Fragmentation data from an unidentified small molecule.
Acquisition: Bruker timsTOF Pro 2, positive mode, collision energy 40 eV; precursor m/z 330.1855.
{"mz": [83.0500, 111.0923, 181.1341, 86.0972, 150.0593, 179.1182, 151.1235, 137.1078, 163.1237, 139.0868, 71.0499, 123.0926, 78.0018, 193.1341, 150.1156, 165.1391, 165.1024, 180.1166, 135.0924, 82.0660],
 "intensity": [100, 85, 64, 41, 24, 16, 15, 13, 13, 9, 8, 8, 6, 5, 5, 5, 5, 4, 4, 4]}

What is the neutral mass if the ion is [M+H]+? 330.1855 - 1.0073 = 329.1782 Da.
Exam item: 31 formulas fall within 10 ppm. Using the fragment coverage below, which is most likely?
C13H21F2N7O +2.0 ppm, 99%
C15H27N3O3S +2.8 ppm, 100%
C12H23N7O4 -8.9 ppm, 93%
C15H24FN3O4 +9.5 ppm, 99%
Peak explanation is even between C15H27N3O3S and C13H21F2N7O. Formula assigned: C15H27N3O3S (+2.8 ppm, RDBE 4).
My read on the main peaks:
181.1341 C10H17N2O+, loss of C5H11NO2S
179.1182 C10H15N2O+, loss of C5H13NO2S
163.1237 C10H15N2+, loss of C5H13NO3S
151.1235 C9H15N2+, loss of C6H13NO3S
150.0593 C5H12NO2S+, loss of C10H16N2O
139.0868 C7H11N2O+, loss of C8H17NO2S
137.1078 C8H13N2+, loss of C7H15NO3S
111.0923 C6H11N2+, loss of C9H17NO3S
83.0500 C5H7O+, loss of C10H21N3O2S
Q: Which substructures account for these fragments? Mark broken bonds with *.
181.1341 *C1CCOC1c1c(C)nn(C)c1C
179.1182 *C1CCOC1c1c(C)nn(C)c1C
150.0593 *CNS(=O)(=O)CC(C)C
139.0868 *OC(*)c1c(C)nn(C)c1C
With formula C15H27N3O3S, the structure that explains the spectrum is n1(C)nc(C)c(C2OCCC2CNS(=O)(=O)CC(C)C)c1C.
